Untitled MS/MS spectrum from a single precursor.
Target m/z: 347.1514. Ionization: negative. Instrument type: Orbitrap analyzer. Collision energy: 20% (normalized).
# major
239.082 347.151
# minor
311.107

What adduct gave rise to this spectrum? [M-H]-
Deduce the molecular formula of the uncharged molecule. C20H20N4O2
Structure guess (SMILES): O=C(NC1CC(Cn2cccn2)C1)c1ccc(Oc2cccnc2)cc1
